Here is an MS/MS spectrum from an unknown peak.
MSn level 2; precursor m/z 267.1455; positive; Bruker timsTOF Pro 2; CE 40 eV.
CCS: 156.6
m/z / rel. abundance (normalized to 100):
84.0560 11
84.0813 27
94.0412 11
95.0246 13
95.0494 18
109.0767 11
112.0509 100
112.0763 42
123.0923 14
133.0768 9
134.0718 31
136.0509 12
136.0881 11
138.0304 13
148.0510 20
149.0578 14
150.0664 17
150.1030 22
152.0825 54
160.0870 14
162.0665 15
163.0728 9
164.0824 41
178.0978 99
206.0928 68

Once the [M+H]+ adduct is accounted for, M = 267.1455 - 1.0073 = 266.1382 Da.
Within 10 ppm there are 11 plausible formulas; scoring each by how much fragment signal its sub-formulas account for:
C12H18N4O3 +1.3 ppm, 97%
C7H19ClN8O +4.5 ppm, 23%
C10H15FN8 -8.1 ppm, 56%
C12H18F4N2 -9.0 ppm, 61%
Unlike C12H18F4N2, C12H18N4O3 can explain m/z 206.0928, namely as C10H12N3O2+.
Fragment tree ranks C12H18N4O3 first (+1.3 ppm, RDBE 6).
Identify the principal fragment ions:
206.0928 C10H12N3O2+, loss of C2H7NO
178.0978 C9H12N3O+, loss of C3H7NO2
152.0825 C7H10N3O+, loss of C5H9NO2
112.0763 C6H10NO+, loss of C6H9N3O2
112.0509 C4H6N3O+, loss of C8H13NO2
Assign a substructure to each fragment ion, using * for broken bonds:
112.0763 *C1CCC(=O)NC1C
112.0509 *Nc1cncc(O*)n1
The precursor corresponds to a C12H18N4O3 species with structure CC1NC(=O)CCC1Nc1cncc(OCCO)n1.
